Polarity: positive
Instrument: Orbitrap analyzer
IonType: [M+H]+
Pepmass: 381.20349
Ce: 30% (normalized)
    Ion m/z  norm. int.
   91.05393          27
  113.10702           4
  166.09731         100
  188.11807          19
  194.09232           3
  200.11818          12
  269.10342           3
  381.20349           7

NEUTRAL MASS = 380.1961
PRECURSOR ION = C20H25N6O2+
FRAGMENTS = 188.11807 C11H14N3+, 166.09731 C8H12N3O+, 91.05393 C7H7+
DIAGNOSTIC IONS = 91.05393 = benzyl/tropylium
FORMULA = C20H24N6O2
RDBE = 12
GROUPS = amide; benzene ring; pyrazole
SMILES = Cc1cc(NC(=O)Cn2nc3n(c2=O)CCCCC3)n(Cc2ccccc2)n1
